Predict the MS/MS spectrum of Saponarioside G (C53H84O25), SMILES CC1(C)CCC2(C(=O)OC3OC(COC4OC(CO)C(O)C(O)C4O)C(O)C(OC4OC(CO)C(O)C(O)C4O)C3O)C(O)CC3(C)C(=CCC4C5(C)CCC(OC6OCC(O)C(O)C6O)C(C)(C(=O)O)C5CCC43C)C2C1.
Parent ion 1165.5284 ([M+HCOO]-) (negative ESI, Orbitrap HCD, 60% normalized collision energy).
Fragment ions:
- 59.0135; 32
- 71.0135; 100
- 85.0292; 19
- 89.0240; 49
- 101.0240; 14
- 113.0242; 11
